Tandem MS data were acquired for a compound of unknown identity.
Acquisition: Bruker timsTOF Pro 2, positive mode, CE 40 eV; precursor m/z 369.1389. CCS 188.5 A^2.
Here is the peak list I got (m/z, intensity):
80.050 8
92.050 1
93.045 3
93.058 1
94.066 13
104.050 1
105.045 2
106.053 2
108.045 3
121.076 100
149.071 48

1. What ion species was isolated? [M+H]+
2. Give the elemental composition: C19H20N4O2S
3. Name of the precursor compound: 3-cyclopropyl-N-[4-(2-ethoxyphenyl)-1,3-thiazol-2-yl]-1-methyl-1H-pyrazole-4-carboxamide
4. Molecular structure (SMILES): c1(NC(=O)c2cn(C)nc2C2CC2)nc(-c2ccccc2OCC)cs1
